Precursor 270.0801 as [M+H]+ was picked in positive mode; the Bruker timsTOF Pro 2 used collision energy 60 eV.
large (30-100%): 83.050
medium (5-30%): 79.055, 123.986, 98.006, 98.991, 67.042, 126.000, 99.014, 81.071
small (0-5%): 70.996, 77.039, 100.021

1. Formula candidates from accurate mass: C11H13FN3O2P (-0.4 ppm), C12H15NO4S (+2.4 ppm), C12H16ClN3S (-9.4 ppm); 22 CHNOPSFCl formulas within 10 ppm
2. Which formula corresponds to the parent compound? C12H15NO4S
3. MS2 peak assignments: 126.000 C5H4NOS+; 123.986 C5H2NOS+; 99.014 C4H5NS+; 98.991 C4H3OS+; 98.006 C4H4NS+; 83.050 C5H7O+; 79.055 C6H7+; 67.042 C4H5N+
4. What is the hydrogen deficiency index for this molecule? 6
5. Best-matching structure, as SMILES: O=C(CC1CCOCC1)Nc1cc(C(=O)O)cs1
